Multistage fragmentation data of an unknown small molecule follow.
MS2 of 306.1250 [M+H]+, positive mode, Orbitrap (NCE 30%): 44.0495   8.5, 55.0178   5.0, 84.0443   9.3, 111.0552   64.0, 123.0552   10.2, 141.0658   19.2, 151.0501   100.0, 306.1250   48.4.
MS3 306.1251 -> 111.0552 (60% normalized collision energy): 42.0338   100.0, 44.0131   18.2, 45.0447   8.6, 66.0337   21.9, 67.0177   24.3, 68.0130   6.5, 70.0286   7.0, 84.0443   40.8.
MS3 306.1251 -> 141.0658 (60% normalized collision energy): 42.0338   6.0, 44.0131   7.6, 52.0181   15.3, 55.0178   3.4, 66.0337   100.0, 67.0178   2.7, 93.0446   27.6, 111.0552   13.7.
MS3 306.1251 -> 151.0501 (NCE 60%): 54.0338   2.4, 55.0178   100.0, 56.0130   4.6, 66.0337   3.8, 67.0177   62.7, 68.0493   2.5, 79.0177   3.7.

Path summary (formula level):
C15H17FN3O3+ -(C10H10FNO2)-> C5H7N2O+
C15H17FN3O3+ -(C8H10FNO)-> C7H7N2O2+
Formula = C15H16FN3O3
Smiles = Cc1cc(=O)n(CC(=O)NCCOc2ccc(F)cc2)cn1
